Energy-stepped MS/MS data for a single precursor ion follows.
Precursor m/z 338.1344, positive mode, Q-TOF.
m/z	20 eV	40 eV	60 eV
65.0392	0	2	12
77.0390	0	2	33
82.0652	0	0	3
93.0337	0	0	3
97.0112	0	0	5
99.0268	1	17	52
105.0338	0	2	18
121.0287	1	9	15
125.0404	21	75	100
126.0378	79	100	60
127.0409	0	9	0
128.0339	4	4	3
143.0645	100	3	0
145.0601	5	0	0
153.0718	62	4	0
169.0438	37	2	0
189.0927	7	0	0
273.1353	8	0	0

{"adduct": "[M+H]+", "fragments": "153.0718 C9H10FO+, 125.0404 C7H6FO+, 105.0338 C7H5O+, 77.0390 C6H5+", "formula": "C16H20FN3O2S", "smiles": "c1(F)cc(CNC(=O)NCc2ncc(CC)s2)ccc1OCC"}
